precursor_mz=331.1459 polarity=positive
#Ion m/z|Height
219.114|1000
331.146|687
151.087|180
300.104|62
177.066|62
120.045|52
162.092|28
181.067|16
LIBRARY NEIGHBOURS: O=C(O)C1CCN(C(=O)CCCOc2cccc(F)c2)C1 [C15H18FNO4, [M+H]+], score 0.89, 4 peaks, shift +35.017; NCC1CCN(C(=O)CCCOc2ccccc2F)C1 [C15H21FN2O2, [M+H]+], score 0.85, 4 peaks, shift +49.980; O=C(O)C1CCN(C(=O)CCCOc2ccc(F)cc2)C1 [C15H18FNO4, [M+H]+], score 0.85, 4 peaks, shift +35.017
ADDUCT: [M+H]+
NEUTRAL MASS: 330.1380
FORMULA: C18H19FN2O3
FRAGMENTS: 300.104 C17H15FNO3+; 151.087 C8H11N2O+
NEUTRAL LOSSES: CH5N (methylamine) to 300.104
GROUPS: amide, benzene ring, aryl fluoride
SMILES: CNC(=O)c1ccc(NC(=O)CCCOc2ccccc2F)cc1
INSTRUMENT: Bruker timsTOF Pro 2
COLLISION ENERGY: 20 eV
CCS: 183.8
